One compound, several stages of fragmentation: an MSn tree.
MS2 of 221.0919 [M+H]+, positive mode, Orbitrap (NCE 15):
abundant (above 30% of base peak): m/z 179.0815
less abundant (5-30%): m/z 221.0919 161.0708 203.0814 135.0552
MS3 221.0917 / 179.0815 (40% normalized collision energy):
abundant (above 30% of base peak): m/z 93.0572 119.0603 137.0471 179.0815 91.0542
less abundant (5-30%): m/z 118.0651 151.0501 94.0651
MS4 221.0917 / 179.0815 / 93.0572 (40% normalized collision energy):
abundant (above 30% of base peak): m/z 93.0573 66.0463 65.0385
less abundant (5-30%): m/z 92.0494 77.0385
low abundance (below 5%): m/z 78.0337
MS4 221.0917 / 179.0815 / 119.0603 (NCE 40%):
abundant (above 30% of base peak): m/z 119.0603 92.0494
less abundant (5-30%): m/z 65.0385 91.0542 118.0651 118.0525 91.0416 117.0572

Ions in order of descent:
C11H13N2O3+, minus C2H2O gives C9H11N2O2+, minus C3H4NO2 gives C6H7N+
C11H13N2O3+, minus C2H2O gives C9H11N2O2+, minus C2H4O2 gives C7H7N2+
{"formula": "C11H12N2O3", "smiles": "CC1CC(=O)Nc2cc(C(=O)O)ccc2N1"}
